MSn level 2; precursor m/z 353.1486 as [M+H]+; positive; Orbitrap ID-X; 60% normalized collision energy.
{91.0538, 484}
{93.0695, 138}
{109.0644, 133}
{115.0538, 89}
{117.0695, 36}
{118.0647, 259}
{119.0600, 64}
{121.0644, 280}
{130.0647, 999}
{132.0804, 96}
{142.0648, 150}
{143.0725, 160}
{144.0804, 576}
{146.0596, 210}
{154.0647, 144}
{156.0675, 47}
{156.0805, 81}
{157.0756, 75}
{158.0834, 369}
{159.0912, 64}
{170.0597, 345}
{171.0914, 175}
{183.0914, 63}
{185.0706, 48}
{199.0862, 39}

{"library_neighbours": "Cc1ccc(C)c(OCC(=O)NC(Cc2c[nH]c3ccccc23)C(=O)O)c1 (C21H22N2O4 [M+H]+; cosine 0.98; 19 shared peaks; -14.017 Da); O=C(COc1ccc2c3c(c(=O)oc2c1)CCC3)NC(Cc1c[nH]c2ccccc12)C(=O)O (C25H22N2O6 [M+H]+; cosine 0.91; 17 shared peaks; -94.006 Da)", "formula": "C20H20N2O4", "fragments": "144.0804 C10H10N+, 130.0647 C9H8N+, 91.0538 C7H7+", "diagnostic_ions": "130.0647 = indolylmethyl (quinolinium)", "name": "3-indol-3-yl-2-[2-(2-methylphenoxy)acetylamino]propanoic acid", "smiles": "Cc1ccccc1OCC(=O)NC(Cc1c[nH]c2ccccc12)C(=O)O"}
